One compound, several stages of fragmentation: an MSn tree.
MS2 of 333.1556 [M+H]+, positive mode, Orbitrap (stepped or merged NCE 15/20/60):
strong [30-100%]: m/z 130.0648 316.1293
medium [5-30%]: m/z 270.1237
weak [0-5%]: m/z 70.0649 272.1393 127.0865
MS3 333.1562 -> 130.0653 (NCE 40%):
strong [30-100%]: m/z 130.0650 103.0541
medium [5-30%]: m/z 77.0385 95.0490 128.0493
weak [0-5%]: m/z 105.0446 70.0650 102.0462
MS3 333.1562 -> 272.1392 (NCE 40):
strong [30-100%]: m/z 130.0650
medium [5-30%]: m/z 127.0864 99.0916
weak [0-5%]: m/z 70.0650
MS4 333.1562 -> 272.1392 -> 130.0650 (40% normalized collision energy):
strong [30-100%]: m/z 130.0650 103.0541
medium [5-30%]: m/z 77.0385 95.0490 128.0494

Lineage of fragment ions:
C16H21N4O4+ -(C7H13N3O4)-> C9H8N+
C16H21N4O4+ -(CH3NO2)-> C15H18N3O2+ -(C6H10N2O2)-> C9H8N+
Question: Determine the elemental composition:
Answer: C16H20N4O4
Question: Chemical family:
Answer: Organic acids and derivatives > Carboxylic acids and derivatives > Amino acids, peptides, and analogues
Question: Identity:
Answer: EiM08-11096
Question: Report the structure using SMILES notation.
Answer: NC(=O)NCCCC(NC(=O)Cn1ccc2ccccc21)C(=O)O
